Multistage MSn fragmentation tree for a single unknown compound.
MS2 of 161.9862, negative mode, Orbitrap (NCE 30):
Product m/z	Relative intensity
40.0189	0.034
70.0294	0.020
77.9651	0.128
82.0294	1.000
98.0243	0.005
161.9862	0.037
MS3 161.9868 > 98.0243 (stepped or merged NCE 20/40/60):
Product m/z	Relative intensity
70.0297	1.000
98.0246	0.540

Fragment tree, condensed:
C4H4NO4S- -(O2S)-> C4H4NO2-
1. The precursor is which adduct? [M-H]-
2. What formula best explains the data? C4H5NO4S
3. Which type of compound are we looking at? Organic sulfuric acids and derivatives
4. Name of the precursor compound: Acesulfame
5. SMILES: CC1=CC(=O)NS(=O)(=O)O1
